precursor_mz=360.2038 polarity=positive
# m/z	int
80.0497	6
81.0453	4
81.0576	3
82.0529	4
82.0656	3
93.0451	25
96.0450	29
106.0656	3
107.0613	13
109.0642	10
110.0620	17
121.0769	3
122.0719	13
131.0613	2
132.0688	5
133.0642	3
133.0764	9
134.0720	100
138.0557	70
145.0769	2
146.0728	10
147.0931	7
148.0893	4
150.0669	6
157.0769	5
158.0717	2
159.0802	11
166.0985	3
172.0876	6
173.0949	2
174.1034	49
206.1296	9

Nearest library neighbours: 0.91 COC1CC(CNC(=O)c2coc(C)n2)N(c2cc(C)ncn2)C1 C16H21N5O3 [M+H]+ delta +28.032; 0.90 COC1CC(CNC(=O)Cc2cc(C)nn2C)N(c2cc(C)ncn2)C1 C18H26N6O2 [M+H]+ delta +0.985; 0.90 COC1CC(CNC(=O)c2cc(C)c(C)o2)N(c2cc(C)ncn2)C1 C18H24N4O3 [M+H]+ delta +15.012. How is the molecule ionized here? [M+H]+. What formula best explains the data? C18H25N5O3. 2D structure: CCc1nc(C(=O)NCC2CC(OC)CN2c2cc(C)ncn2)c(C)o1. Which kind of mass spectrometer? Bruker timsTOF Pro 2. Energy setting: 60 eV. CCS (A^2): 189.2.
